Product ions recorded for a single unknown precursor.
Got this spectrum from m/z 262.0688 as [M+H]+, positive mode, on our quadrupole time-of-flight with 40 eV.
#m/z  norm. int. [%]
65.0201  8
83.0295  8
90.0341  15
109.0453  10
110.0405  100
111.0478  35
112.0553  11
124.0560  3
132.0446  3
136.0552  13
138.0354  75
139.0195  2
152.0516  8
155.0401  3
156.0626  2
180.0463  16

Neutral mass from [M+H]+: 262.0688 - 1.0073 = 261.0615 Da.
27 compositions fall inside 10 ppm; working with C11H10F3NO3 (+0.9 ppm; RDBE 6).
Main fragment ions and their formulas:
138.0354 C7H5FNO+, loss of C4H6F2O2
136.0552 C8H7FN+, loss of C3H4F2O3
132.0446 C8H6NO+, loss of C3H5F3O2
112.0553 C6H7FN+, loss of C5H4F2O3
111.0478 C6H6FN+, loss of C5H5F2O3
110.0405 C6H5FN+, loss of C5H6F2O3
109.0453 C7H6F+, loss of C4H5F2NO3; fluorobenzyl
90.0341 C6H4N+, loss of C5H7F3O3
65.0201 C2H3F2+, loss of C9H8FNO3
Final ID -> CC(=O)Nc1cc(C(=O)OCC(F)F)ccc1F | C11H10F3NO3
